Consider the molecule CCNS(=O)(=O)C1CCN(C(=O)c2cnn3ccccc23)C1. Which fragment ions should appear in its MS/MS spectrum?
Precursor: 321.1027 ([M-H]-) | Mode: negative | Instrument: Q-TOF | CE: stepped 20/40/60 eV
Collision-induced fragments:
+++ [> 30 %] at m/z 108.0130 [C2H6NO2S-] / 321.1029 [C14H17N4O3S-].
++ [5–30 %] at m/z 63.9635 [O2S-] / 64.9714 [HO2S-] / 177.0708.
+ [≤ 5 %] at m/z 117.0455 [C7H5N2-] / 257.1404.
Collision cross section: 173.1
